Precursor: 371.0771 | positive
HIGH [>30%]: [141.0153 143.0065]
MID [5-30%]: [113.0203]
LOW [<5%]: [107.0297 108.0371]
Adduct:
[M+H]+
Based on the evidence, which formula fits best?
C17H14ClF3N2O2
Any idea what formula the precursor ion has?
C17H15ClF3N2O2+
Can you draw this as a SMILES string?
CN(Cc1c(F)cccc1Cl)C(=O)CNC(=O)c1ccc(F)cc1F
Which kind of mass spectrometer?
Bruker timsTOF Pro 2
Collision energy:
60 eV
Collision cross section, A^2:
177.3
